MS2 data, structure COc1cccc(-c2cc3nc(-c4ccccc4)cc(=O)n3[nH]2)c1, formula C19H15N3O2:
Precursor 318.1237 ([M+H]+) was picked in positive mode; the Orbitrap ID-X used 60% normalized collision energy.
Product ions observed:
strong (>30%): 103.054 146.060 173.071 261.090 275.105 276.113 [C17H14N3O+]
medium (5-30%): 108.057 [C7H8O+] 233.095
